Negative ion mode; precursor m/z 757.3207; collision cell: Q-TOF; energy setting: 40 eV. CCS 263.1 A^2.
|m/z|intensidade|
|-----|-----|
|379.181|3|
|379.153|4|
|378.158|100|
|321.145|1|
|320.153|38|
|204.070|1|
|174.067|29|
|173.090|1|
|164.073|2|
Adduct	[2M-H]-
Formula	C20H21N5O3
Precursor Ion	C40H41N10O6-
Smiles	CCNC(=O)c1cccc(NC(=O)COc2ccc(-c3ncnn3C)cc2)c1
Name	N-ethyl-3-{2-[4-(1-methyl-1H-1,2,4-triazol-5-yl)phenoxy]acetamido}benzamide
